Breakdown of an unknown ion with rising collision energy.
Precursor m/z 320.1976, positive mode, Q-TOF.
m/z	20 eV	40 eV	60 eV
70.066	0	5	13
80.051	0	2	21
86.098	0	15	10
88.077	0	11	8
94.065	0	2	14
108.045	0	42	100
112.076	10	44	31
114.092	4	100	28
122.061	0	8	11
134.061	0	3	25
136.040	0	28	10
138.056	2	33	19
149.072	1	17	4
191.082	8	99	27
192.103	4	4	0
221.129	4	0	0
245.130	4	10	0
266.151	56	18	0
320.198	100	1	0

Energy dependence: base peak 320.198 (C17H26N3O3+) at low CE -> 108.045 (C6H6NO+) at high CE.
Adduct: [M+H]+
Formula: C17H25N3O3
Smiles: Cc1cc(O)nc(C(=O)N(CC2CC2)CC2CN(C)CCO2)c1
